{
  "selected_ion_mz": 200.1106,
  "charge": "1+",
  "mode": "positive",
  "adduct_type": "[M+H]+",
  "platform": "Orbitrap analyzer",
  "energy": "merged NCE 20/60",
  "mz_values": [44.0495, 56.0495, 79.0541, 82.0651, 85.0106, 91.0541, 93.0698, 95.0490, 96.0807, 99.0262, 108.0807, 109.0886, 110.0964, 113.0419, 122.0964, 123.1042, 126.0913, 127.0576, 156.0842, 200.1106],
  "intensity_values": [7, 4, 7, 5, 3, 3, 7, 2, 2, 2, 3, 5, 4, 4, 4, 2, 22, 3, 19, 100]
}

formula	C10H17NOS
name	Cevimeline
smiles	CC1OC2(CS1)CN1CCC2CC1
